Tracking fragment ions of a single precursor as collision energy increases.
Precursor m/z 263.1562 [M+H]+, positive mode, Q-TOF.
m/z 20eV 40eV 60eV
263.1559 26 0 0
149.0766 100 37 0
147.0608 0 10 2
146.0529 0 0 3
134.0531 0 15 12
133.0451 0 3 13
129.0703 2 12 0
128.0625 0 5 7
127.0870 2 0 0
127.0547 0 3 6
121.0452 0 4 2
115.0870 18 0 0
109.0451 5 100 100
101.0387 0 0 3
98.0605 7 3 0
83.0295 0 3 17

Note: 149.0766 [C10H10F+] is the top peak at low CE, replaced by 109.0451 [C7H6F+] once the energy is high.
Q: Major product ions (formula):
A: 149.0766 C10H10F+, 134.0531 C9H7F+, 133.0451 C9H6F+, 129.0703 C10H9+, 115.0870 C5H11N2O+, 109.0451 C7H6F+
Q: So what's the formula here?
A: C15H19FN2O
Q: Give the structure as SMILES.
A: NC(=O)C1CCN(CC2CC2c2ccc(F)cc2)C1
